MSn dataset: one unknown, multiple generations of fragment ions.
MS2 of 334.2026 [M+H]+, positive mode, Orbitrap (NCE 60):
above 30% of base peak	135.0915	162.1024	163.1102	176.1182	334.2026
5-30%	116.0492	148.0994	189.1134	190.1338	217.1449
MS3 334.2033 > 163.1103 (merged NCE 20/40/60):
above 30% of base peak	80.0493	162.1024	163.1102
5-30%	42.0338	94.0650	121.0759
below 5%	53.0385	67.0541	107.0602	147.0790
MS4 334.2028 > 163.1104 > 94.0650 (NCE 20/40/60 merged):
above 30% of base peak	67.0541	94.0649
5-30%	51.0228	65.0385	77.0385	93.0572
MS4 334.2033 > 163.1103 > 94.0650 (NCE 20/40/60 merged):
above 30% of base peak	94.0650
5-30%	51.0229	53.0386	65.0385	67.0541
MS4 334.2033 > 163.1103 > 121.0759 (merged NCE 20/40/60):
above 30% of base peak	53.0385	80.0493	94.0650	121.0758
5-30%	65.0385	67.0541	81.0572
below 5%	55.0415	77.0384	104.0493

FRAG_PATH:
C20H24N5+ -(C11H11N2)-> C9H13N3+ -(C2H4N)-> C7H9N2+
- Give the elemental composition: C20H23N5
- Deduced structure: Cc1nc2c(c(N3CCN(Cc4ccc(C#N)cc4)CC3)n1)CCC2
